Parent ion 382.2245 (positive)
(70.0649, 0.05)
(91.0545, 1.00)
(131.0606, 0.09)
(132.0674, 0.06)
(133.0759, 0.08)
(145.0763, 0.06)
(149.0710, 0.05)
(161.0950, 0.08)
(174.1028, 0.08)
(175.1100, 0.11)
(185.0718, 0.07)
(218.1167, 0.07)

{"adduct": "[M+H]+", "formula": "C21H27N5O2", "fragments": "185.0718 C11H9N2O+, 174.1028 C10H12N3+, 149.0710 C8H9N2O+, 145.0763 C9H9N2+, 133.0759 C8H9N2+, 132.0674 C8H8N2+, 131.0606 C8H7N2+, 91.0545 C7H7+", "smiles": "C(C(=O)N(C)C)N1CCN(c2ccnc(C(=O)NCc3ccccc3)c2)CC1", "instrument": "Bruker timsTOF Pro 2", "collision_energy": "60 eV", "ccs": "203.4"}
